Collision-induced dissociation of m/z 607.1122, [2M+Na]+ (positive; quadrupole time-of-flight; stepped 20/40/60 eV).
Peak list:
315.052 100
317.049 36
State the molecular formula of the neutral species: C14H13ClN2O3
RDBE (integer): 9
